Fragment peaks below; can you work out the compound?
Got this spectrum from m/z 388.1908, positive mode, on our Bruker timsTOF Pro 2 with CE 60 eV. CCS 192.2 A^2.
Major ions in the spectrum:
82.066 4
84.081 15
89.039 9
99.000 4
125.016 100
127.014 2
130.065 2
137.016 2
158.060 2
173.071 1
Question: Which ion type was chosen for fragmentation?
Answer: [M+H]+
Question: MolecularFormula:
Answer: C20H26ClN5O
Question: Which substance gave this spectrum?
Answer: N-[(2-chlorophenyl)methyl]-N-cyclopentyl-1-(piperidin-4-yl)-1H-1,2,3-triazole-4-carboxamide
Question: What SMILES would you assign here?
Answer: O=C(c1cn(C2CCNCC2)nn1)N(Cc1ccccc1Cl)C1CCCC1
